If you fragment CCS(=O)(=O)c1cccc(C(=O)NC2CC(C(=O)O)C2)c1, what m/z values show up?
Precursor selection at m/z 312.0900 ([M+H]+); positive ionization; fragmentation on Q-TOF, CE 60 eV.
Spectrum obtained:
76.0307:591[C6H4+] 77.0385:234[C6H5+] 85.0105:210 91.0542:301 92.0259:356 94.9950:393[C5H3S+] 96.0031:191[C5H4S+] 97.0106:143[C5H5S+] 103.0415:146[C7H5N+] 104.0259:721[C7H4O+] 113.0054:353[C5H5OS+] 122.9903:999[C6H3OS+] 123.9978:449[C6H4OS+] 141.0008:795[C6H5O2S+] 168.9955:303[C7H5O3S+] 197.0277:119[C9H9O3S+]
CCS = 176.2
